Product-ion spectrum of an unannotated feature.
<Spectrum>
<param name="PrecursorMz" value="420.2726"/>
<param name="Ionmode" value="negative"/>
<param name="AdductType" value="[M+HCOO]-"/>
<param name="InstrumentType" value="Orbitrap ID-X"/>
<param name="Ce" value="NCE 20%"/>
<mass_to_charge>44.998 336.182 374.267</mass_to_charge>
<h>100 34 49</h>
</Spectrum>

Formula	C19H33N7O
Smiles	CC(C)N1CCN(C2CCN(C(=O)NC3CCc4ncnn4C3)CC2)CC1
